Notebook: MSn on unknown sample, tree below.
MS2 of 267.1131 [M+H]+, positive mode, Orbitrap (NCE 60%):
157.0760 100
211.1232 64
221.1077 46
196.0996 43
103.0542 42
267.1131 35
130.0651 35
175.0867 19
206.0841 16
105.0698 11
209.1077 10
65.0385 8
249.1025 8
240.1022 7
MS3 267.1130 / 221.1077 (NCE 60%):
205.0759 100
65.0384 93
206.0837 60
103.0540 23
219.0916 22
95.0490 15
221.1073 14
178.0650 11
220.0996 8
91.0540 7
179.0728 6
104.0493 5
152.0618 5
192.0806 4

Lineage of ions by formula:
C16H15N2O2+, minus CH2O2 gives C15H13N2+
Formula: C16H14N2O2
Smiles: Cc1cc2ncc(-c3ccc(O)c(O)c3)nc2cc1C
Name: Tyrphostin AG1433
